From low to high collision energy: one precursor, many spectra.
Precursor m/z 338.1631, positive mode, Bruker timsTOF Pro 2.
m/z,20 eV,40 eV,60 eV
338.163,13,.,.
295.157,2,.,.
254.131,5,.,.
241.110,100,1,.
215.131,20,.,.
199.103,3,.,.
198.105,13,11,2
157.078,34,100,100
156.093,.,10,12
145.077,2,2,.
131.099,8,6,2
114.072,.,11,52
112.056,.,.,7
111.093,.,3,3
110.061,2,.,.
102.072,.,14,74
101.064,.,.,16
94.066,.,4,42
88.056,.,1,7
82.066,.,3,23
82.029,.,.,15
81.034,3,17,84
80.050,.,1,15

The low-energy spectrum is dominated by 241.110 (C10H14FN4O2+), the high-energy spectrum by 157.078 (C7H10FN2O+).
1. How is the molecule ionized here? [M+H]+
2. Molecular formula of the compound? C15H20FN5O3
3. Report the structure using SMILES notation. Cc1nc(CN2CC(F)CC2CNC(=O)NCc2ccco2)no1
